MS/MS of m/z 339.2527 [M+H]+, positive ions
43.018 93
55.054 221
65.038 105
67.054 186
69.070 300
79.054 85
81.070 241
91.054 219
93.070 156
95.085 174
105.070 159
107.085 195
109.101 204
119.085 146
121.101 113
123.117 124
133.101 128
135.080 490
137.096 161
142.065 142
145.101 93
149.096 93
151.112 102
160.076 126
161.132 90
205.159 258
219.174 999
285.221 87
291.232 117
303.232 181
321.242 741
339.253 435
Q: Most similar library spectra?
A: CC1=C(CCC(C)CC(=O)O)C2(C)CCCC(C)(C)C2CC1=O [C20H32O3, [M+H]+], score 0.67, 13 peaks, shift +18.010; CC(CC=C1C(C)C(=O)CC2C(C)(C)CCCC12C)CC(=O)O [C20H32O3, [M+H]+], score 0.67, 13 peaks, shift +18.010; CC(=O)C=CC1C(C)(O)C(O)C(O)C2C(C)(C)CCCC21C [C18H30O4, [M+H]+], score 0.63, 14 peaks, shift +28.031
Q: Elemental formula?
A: C20H34O4
Q: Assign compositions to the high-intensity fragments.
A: 321.242 C20H33O3+; 219.174 C15H23O+; 135.080 C9H11O+
Q: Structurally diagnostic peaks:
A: 69.070 = prenyl cation
Q: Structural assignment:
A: CC1=CC(=O)C2C(C)(C)CCCC2(C)C1CCC(C)(O)C(O)CO
Q: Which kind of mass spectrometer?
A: Orbitrap ID-X, MSn scans merged into one pseudo-MS2
Q: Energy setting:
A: NCE 20/30/40/60 merged
